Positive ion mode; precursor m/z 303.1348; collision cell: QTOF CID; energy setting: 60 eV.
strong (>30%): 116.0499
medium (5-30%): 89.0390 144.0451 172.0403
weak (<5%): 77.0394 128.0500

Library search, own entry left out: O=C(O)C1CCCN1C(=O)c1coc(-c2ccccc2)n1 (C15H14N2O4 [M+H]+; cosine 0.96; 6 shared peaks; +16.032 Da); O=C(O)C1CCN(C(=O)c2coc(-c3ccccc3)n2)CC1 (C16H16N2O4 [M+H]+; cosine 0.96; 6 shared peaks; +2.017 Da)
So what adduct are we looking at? [M+H]+
Exact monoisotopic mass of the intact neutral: 302.1267
Candidate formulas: C16H18N2O4 (+2.9 ppm), C8H23ClN6O2S (-5.5 ppm), C9H15FN8O3 (+8.0 ppm), C13H19F5O2 (-9.9 ppm); 40 CHNOPSFCl formulas within 10 ppm
From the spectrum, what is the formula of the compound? C16H18N2O4
What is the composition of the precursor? C16H19N2O4+
Give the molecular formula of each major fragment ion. 172.0403 C10H6NO2+; 144.0451 C9H6NO+; 116.0499 C8H6N+
Predicted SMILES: CC(C)(C)C(NC(=O)c1coc(-c2ccccc2)n1)C(=O)O
